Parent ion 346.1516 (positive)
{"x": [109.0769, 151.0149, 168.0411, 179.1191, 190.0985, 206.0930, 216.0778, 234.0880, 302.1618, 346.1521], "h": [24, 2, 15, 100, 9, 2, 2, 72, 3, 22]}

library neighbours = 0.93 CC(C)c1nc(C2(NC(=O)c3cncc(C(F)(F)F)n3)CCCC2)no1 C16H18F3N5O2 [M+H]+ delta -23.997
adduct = [M+H]+
candidate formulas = C16H19N5O4 (+1.8 ppm), C11H28ClN5OS2 (+5.6 ppm), C12H25ClFN3O5 (-6.8 ppm), C21H19N3O2 (-9.9 ppm); 54 CHNOPSFCl formulas within 10 ppm
formula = C16H19N5O4
smiles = C(=O)(O)c1cnc(C(=O)NC2(c3noc(C(C)C)n3)CCCC2)cn1
instrument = Bruker timsTOF Pro 2
collision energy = 20 eV
ccs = 184.8
